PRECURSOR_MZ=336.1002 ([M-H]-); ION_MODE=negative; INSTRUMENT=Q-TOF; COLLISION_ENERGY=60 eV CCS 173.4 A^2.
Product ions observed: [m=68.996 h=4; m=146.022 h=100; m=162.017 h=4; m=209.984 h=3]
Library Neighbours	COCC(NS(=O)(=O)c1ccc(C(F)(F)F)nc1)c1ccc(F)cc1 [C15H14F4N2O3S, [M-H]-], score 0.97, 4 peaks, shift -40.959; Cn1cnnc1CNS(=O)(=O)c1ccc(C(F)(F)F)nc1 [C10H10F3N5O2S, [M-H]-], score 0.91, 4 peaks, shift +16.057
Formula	C13H18F3N3O2S
Name	N-[2-cyclopropyl-2-(dimethylamino)ethyl]-6-(trifluoromethyl)pyridine-3-sulfonamide
Smiles	FC(F)(F)c1ccc(S(=O)(=O)NCC(C2CC2)N(C)C)cn1
